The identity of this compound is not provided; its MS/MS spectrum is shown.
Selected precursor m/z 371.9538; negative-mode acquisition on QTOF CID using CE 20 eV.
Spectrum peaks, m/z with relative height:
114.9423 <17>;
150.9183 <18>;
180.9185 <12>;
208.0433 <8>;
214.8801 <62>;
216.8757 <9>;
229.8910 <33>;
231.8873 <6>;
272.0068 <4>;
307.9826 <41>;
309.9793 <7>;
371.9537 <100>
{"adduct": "[M-H]-", "formula": "C11H13Cl2NO5S2", "name": "2-(2,5-dichlorothiophene-3-sulfonamido)-3-(oxolan-3-yl)propanoic acid", "smiles": "OC(=O)C(CC1CCOC1)NS(=O)(=O)c1cc(Cl)sc1Cl"}
